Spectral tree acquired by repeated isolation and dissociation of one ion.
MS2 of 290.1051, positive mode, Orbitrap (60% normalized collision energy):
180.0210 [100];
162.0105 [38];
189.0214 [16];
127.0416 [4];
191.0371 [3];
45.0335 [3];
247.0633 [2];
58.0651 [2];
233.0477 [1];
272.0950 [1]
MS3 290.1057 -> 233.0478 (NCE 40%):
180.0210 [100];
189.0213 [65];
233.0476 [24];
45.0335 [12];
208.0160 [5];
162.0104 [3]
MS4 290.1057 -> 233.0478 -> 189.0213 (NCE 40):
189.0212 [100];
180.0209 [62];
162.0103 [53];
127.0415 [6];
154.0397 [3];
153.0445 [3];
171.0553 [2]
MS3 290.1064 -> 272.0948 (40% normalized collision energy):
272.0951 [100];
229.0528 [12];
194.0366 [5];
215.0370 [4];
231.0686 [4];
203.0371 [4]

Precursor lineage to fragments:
C15H17ClN3O+ -(C3H7N)-> C12H10ClN2O+ -(C2H4O)-> C10H6ClN2+
C15H17ClN3O+ -(H2O)-> C15H15ClN3+
1. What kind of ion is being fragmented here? [M+H]+
2. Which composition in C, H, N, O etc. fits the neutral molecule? C15H16ClN3O
3. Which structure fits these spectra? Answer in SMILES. n1c(C(=O)N2CCN(C)CC2)cc(Cl)c2ccccc12
